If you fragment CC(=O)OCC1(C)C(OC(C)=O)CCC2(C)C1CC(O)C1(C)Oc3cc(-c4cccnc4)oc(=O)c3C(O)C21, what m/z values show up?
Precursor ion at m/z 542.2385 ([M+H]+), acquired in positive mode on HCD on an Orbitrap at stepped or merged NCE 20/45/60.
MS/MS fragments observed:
mz[78.0335]=62 mz[80.0491]=30 mz[104.0491]=32 mz[106.0285]=272 mz[119.0853]=38 mz[120.0442]=38 mz[122.0598]=127 mz[133.1010]=28 mz[148.0392]=1000 mz[160.0392]=61 mz[161.0961]=58 mz[190.0500]=47 mz[202.0501]=435 mz[202.1354]=39 mz[203.1433]=55 mz[239.1436]=46 mz[265.1225]=93 mz[283.1336]=74 mz[318.1137]=29 mz[542.2383]=900
